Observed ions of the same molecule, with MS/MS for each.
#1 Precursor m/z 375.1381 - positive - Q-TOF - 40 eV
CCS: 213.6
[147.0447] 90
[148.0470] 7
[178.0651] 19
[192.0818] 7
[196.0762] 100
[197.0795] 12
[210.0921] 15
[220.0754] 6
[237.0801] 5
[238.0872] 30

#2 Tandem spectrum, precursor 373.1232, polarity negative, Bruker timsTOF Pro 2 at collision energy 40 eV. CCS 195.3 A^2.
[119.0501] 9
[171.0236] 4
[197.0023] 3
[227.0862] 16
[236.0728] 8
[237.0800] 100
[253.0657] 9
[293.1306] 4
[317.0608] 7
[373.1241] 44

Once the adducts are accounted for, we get 374.1308 from 375.1381 as [M+H]+, 374.1305 from 373.1232 as [M-H]-.
formula: C19H22N2O4S
fragments: from the [M-H]- precursor, 317.0608 C15H13N2O4S-; 237.0800 C15H11NO2-; 236.0728 C15H10NO2-; 227.0862 C10H15N2O2S-; 119.0501 C8H7O-
smiles: CC(C)(C)NS(=O)(=O)c1cccc(NC(=O)c2ccc3c(c2)CCO3)c1
